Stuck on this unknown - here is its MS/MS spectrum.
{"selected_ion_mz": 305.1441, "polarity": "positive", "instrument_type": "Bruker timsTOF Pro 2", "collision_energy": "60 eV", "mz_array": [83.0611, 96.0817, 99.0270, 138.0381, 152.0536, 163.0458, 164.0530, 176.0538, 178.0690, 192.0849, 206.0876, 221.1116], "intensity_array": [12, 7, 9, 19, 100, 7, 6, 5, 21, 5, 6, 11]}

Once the [M+H]+ adduct is accounted for, M = 305.1441 - 1.0073 = 304.1368 Da.
Accurate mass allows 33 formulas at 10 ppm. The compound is C15H20N4OS (+3.4 ppm, 8 rings plus double bonds).
Key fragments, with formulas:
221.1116 C12H17N2S+, loss of C3H4N2O
206.0876 C11H14N2S+, loss of C4H7N2O
178.0690 C10H12NS+, loss of C5H9N3O
176.0538 C10H10NS+, loss of C5H11N3O
164.0530 C9H10NS+, loss of C6H11N3O
163.0458 C9H9NS+, loss of C6H12N3O
152.0536 C8H10NS+, loss of C7H11N3O
138.0381 C7H8NS+, loss of C8H13N3O
96.0817 C6H10N+, loss of C9H11N3OS
Here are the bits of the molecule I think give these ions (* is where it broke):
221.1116 *CN1CCCC(c2nc3c(s2)CCC3)C1
206.0876 *N1CCCC(c2nc3c(s2)CCC3)C1
138.0381 *C(*)c1nc2c(s1)CCC2
96.0817 *CN1CCCC(*)C1
Final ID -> C1CCc2nc(C3CCCN(Cc4nonc4C)C3)sc21 | C15H20N4OS
